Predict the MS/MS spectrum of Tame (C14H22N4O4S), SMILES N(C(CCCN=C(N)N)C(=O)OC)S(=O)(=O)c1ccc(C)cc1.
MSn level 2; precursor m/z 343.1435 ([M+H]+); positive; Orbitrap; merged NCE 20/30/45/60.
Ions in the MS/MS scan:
70.065 [52] (C4H8N+)
91.054 [51] (C7H7+)
109.065 [72]
119.061 [45]
128.071 [22] (C6H10NO2+)
155.017 [100] (C7H7O2S+)
224.075 [87] (C11H14NO2S+)
343.144 [73] (C14H23N4O4S+)
